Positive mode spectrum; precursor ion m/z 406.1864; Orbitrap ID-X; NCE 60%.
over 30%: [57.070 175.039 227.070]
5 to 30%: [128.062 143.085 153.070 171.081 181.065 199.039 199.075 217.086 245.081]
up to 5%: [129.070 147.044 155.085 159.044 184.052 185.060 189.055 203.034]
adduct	[M+NH4]+
formula	C21H24O7
name	Visnadine
smiles	c1cc2ccc(=O)oc2c2c1OC(C)(C)C(OC(=O)C(C)CC)C2OC(C)=O
reported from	Ammi visnaga, Ferulopsis hystrix
